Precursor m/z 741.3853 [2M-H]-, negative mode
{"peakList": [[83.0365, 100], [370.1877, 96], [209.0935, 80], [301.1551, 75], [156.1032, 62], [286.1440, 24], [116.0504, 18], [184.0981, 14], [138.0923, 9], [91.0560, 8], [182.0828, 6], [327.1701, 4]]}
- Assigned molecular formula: C19H25N5O3
- Which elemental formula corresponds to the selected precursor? C38H49N10O6-
- Peak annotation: 370.1877 C19H24N5O3-; 156.1032 C8H14NO2-; 83.0365 C2H3N4-
- Identify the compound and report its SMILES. Cc1nnnn1C(Cc1ccccc1)C(=O)N1CCCC(CCC(=O)O)C1
- Instrument: Bruker timsTOF Pro 2
- Collision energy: 60 eV
- CCS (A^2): 259.2
